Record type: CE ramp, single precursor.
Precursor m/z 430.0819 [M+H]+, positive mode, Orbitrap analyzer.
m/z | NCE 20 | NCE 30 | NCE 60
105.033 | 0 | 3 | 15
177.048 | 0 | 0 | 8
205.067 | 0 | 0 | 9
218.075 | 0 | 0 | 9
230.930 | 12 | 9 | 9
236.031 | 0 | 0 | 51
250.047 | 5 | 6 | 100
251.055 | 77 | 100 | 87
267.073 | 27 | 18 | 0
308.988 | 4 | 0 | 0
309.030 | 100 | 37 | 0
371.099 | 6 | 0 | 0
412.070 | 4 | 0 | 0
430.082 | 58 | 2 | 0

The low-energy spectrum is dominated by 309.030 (C12H13N4S3+), the high-energy spectrum by 250.047 (C11H12N3S2+).
Question: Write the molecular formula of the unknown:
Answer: C19H19N5OS3
Question: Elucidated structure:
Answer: CSc1nc(NNC(=S)NC(=O)c2ccccc2)c2c3c(sc2n1)CCCC3
